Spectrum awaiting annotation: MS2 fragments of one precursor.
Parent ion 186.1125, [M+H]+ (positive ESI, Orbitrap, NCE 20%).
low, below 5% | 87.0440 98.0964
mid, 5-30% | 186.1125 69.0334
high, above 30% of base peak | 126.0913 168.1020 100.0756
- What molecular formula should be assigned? C9H15NO3
- Predicted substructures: carboxylic acid, lactam
- Which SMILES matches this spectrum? CC(CC(=O)O)N1CCCCC1=O
